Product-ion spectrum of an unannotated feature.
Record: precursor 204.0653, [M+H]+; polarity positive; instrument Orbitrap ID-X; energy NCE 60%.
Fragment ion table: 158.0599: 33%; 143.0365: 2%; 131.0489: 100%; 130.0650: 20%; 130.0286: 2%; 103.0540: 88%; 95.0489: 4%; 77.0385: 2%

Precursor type [M+H]+; M(neutral) = 204.0653 - 1.0073 = 203.0580 Da.
For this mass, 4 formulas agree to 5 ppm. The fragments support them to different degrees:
C9H11F2NS 0.0 ppm, 36%
C11H9NO3 -1.1 ppm, 100%
C5H10N5O2P +4.0 ppm, 50%
Top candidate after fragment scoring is C11H9NO3 at -1.1 ppm with RDBE 8.
Going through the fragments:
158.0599 C10H8NO+, loss of formic acid (or H2O + CO) (CH2O2)
130.0650 C9H8N+, loss of C2H2O3
Proposed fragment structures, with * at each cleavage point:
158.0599 *Cc1cc2ccccc2c(=O)[nH]1
With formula C11H9NO3, the structure that explains the spectrum is O=C(O)Cc1cc2ccccc2c(=O)[nH]1.
